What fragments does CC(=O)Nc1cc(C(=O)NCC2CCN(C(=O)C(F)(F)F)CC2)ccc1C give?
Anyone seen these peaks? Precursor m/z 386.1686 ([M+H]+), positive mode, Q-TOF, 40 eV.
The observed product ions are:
79.0543/0.02
106.0656/0.04
107.0495/0.04
134.0606/0.07
148.0762/0.21
176.0713/1.00
Collision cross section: 178.1
